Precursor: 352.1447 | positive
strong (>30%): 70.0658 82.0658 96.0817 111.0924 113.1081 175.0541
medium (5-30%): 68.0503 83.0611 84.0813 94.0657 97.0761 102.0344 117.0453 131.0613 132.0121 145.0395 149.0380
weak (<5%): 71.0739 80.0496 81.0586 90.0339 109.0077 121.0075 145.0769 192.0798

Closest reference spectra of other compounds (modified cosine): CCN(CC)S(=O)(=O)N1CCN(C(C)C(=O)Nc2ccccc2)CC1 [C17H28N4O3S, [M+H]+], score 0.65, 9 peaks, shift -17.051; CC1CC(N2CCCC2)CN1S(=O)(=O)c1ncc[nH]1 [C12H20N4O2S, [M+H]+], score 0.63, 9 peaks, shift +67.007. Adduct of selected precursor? [M+H]+. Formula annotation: C15H21N5O3S. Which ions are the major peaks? 113.1081 C6H13N2+, 111.0924 C6H11N2+, 96.0817 C6H10N+, 82.0658 C5H8N+, 70.0658 C4H8N+. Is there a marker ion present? 84.0813 = tetrahydropyridinium (piperidine type). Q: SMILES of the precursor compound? N#Cc1cccc(NC(=O)CCN2CCC(NS(N)(=O)=O)CC2)c1. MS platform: Bruker timsTOF Pro 2. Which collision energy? 60 eV. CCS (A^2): 190.6.
